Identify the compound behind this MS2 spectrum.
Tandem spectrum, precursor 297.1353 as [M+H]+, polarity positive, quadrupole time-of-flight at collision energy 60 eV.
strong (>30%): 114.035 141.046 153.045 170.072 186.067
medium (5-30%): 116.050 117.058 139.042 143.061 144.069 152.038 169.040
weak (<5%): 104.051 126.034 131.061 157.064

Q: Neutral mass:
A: 296.1273
Q: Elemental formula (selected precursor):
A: C16H17N4O2+
Q: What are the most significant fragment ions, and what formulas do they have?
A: 170.072 C10H8N3+; 144.069 C9H8N2+; 143.061 C9H7N2+; 141.046 C9H5N2+; 126.034 C9H4N+
Q: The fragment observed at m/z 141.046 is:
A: C9H5N2+
Q: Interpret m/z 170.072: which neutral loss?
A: C6H9NO2
Q: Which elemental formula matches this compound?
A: C16H16N4O2
Q: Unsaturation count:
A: 11
Q: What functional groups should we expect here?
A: methoxy, aniline nitrogen, benzene ring, pyridine
Q: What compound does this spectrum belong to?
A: 4-{5-[1-(methoxymethyl)cyclopropyl]-1,2,4-oxadiazol-3-yl}quinolin-2-amine
Q: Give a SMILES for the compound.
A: COCC1(c2nc(-c3cc(N)nc4ccccc34)no2)CC1
